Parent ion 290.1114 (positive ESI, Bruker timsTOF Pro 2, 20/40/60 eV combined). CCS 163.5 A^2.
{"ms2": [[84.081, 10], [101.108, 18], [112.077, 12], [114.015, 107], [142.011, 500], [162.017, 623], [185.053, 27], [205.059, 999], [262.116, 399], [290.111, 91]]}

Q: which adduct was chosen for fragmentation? [M+H]+. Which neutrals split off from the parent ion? CO (carbon monoxide) to 262.116. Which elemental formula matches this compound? C12H14F3N3O2. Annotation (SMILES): c1(C(F)(F)F)cc(C(=O)N2CCNC(=O)C2(C)C)c[nH]1.
